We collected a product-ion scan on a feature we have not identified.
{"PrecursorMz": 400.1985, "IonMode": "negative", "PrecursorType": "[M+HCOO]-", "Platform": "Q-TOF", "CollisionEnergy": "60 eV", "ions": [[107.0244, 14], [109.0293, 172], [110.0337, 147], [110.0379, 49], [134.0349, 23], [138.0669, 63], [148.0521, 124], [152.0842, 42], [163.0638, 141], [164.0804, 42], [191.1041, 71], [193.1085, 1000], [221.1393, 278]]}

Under [M+HCOO]-, neutral M equals 400.1985 - 44.9982 = 355.2003 Da.
Accurate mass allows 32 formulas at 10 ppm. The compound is C19H25N5O2 (-1.5 ppm, 10 rings plus double bonds).
Fragments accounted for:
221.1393 C11H17N4O-, loss of C9H9NO3
193.1085 C9H13N4O-, loss of C11H13NO3
152.0842 C7H10N3O-, loss of C13H16N2O3
148.0521 C7H6N3O-, loss of C13H20N2O3
138.0669 C6H8N3O-, loss of C14H18N2O3
110.0379 C4H4N3O-, loss of C16H22N2O3
Fragment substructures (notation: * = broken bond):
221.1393 *N1CCC(Nc2cc(OCC)ncn2)CC1
193.1085 *Oc1cc(NC2CCN(*)CC2)ncn1
152.0842 *C(*)Nc1cc(OCC)ncn1
148.0521 *C(*)Nc1cc(OCC)ncn1
The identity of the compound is CCOc1cc(NC2CCN(C(=O)NCc3ccccc3)CC2)ncn1, formula C19H25N5O2.
